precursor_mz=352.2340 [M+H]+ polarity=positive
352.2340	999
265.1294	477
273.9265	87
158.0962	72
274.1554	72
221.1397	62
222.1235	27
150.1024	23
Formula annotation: C17H29N5O3. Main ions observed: 265.1294 C12H17N4O3+, 221.1397 C11H17N4O+. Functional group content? amide, methoxy, urea, pyrrolidine, imidazole. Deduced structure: N(C)(CC(C)C)C(=O)N1CC(NC(=O)COC)C(c2nccn2C)C1. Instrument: Orbitrap ID-X. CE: 20% (normalized).
